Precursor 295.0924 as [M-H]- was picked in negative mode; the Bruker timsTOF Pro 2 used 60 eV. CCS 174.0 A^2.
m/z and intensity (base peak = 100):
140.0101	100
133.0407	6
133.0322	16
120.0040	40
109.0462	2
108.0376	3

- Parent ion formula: C14H16FN2O2S-
- m/z 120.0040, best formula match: C7H4S-
- Name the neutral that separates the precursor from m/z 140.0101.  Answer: C7H11N2O2
- From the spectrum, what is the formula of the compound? C14H17FN2O2S
- Give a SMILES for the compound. CSCc1cc(C(=O)NC2CC(=O)N(C)C2)ccc1F
- Name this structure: 4-fluoro-N-(1-methyl-5-oxopyrrolidin-3-yl)-3-[(methylsulfanyl)methyl]benzamide
